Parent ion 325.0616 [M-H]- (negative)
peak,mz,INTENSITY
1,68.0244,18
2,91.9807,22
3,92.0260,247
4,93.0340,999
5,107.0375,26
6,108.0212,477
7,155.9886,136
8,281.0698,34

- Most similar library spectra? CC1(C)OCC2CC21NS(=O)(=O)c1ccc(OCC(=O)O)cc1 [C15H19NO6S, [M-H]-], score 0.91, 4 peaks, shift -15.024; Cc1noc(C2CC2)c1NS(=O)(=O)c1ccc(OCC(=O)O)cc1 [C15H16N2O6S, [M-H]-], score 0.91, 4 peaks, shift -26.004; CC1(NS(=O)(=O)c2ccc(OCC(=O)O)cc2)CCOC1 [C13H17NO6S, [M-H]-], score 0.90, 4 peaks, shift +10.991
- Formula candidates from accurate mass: C12H14N4O5S (+1.2 ppm), C13H10N8OS (-2.9 ppm), C15H19ClN2S2 (+3.2 ppm), C9H12F6N2O4 (-3.8 ppm), C13H7FN8O2 (+3.9 ppm); 92 CHNOPSFCl formulas within 10 ppm
- So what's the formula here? C12H14N4O5S
- For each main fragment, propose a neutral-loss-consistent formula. 281.0698 C11H13N4O3S-, 93.0340 C6H5O-
- What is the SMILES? O=C(O)c1cc(S(=O)(=O)NCCCn2cncn2)ccc1O
- Name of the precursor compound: 2-hydroxy-5-{[3-(1H-1,2,4-triazol-1-yl)propyl]sulfamoyl}benzoic acid
- MS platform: Bruker timsTOF Pro 2
- Which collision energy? 40 eV
- CCS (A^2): 167.7
